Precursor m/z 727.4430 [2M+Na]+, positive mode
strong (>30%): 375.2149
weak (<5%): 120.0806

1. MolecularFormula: C21H28N4O
2. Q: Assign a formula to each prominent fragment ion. 375.2149 C21H28N4NaO+
3. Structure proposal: O=C(CN1CCN(Cc2ccc3ncccc3c2)CC1)N1CCCCC1
4. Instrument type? Bruker timsTOF Pro 2
5. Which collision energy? 20/40/60 eV combined
6. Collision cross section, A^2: 261.4
